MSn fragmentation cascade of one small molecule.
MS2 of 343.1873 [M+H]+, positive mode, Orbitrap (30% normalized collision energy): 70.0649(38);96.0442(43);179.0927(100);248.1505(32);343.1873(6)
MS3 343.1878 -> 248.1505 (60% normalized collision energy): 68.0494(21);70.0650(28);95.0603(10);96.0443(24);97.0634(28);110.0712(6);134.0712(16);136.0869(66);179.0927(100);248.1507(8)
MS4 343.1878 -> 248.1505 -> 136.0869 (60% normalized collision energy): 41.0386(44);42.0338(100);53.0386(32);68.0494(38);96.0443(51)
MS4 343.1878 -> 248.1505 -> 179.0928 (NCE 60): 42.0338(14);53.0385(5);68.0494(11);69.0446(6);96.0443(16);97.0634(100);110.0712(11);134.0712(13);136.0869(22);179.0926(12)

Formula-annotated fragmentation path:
C17H23N6O2+ -(C5H5NO)-> C12H18N5O+ -(C5H8N2O)-> C7H10N3+
C17H23N6O2+ -(C5H5NO)-> C12H18N5O+ -(C4H7N)-> C8H11N4O+
What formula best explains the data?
C17H22N6O2
Give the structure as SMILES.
Cc1nc2n(n1)CC(NC(=O)N1CCC(Oc3ccncc3)C1)CC2
